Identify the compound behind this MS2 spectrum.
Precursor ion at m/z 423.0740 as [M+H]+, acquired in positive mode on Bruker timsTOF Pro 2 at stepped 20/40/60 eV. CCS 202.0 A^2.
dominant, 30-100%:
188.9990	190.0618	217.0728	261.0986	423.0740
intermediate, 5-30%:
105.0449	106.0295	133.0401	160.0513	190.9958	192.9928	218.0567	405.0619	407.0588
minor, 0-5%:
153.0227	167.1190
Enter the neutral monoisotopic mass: 422.0661
Ion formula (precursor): C17H17Cl2N6O3+
What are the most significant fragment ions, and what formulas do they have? 405.0619 C17H15Cl2N6O2+, 261.0986 C12H13N4O3+, 190.0618 C9H8N3O2+, 188.9990 C7H7Cl2N2+, 160.0513 C8H6N3O+
Suggest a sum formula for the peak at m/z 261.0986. C12H13N4O3+
Characteristic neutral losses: H2O (water) to 405.0619
What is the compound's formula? C17H16Cl2N6O3
What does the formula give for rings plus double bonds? 12
Functional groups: amide; aniline nitrogen; pyridine; pyrimidine; aryl chloride
Write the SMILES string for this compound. Cn1c(=O)c2ccc(C(=O)NCCNc3ncc(Cl)cc3Cl)nc2n(C)c1=O
